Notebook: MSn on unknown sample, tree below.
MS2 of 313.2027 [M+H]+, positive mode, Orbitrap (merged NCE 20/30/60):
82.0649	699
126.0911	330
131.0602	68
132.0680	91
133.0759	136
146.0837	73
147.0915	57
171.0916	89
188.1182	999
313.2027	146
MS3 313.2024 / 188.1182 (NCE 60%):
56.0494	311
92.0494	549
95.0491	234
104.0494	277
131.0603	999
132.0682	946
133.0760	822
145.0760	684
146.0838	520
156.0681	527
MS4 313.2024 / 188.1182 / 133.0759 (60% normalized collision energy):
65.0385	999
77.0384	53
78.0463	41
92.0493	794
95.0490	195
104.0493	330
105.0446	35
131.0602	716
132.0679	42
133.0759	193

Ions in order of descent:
C18H25N4O+, minus C7H11NO gives C11H14N3+, minus C3H5N gives C8H9N2+
Formula: C18H24N4O
Smiles: Cc1cc(C)n(-c2ccccc2NC(=O)CCC2CCNC2)n1
